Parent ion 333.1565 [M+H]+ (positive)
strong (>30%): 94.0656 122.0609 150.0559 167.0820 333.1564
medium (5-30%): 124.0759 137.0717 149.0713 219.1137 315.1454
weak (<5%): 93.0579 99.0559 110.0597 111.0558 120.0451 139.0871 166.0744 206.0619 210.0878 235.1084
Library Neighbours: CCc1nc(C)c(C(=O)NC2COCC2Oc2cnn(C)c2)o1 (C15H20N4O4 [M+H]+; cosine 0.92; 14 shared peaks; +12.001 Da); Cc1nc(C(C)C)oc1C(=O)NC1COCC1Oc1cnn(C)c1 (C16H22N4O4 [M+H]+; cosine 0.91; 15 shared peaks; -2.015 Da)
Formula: C16H20N4O4
Fragments: 150.0559 C8H8NO2+, 122.0609 C7H8NO+, 94.0656 C6H8N+
Rdbe: 9
Smiles: Cc1nc(C2CC2)oc1C(=O)NC1COCC1Oc1cnn(C)c1
Instrument: Bruker timsTOF Pro 2
Collision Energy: 20/40/60 eV combined
Ccs: 179.5
